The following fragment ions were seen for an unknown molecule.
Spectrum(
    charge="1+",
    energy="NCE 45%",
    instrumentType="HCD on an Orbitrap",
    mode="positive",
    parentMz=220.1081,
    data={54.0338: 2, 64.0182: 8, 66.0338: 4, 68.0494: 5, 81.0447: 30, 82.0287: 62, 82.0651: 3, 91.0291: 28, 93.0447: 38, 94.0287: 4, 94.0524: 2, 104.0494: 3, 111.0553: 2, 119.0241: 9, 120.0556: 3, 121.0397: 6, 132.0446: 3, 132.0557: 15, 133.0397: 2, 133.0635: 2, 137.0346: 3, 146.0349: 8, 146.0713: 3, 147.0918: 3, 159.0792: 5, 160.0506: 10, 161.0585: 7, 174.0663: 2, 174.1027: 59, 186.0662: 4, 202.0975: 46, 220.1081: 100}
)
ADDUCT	[M+H]+
FORMULA	C11H13N3O2
GROUPS	carboxylic acid; pyridine
SMILES	CC(C)Cc1nnc2c(C(=O)O)cccn12
